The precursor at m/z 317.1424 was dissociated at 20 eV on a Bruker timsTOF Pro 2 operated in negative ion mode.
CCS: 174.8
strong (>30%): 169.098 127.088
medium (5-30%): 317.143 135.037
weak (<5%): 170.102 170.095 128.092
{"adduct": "[M-H]-", "candidate_formulas": "C16H19FN4O2 (+1.5 ppm), C10H25Cl2FN6 (-1.6 ppm), C16H27FOS2 (+3.0 ppm), C8H24ClFN8S (-6.4 ppm); 39 CHNOPSFCl formulas within 10 ppm", "formula": "C16H19FN4O2", "groups": "amide, aniline nitrogen, nitrile, benzene ring, piperazine, aryl fluoride", "name": "4-{[3-(4-acetylpiperazin-1-yl)-3-oxopropyl]amino}-3-fluorobenzonitrile", "smiles": "CC(=O)N1CCN(C(=O)CCNc2ccc(C#N)cc2F)CC1"}
